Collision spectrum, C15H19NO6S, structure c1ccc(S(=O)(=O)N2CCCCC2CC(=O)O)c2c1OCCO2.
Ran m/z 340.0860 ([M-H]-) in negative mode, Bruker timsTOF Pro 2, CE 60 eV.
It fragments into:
over 30%	108.022 [C6H4O2-],109.030 [C6H5O2-],135.045 [C8H7O2-]
5 to 30%	63.963 [O2S-],64.970 [HO2S-],92.027 [C6H4O-],93.036,122.024,123.032,124.017,134.036 [C8H6O2-],199.006 [C8H7O4S-],214.017 [C8H8NO4S-]
up to 5%	106.043 [C7H6O-],123.007,123.011,134.023,150.031,171.985 [C9H2NOS-],199.011 [C11H5NOS-]
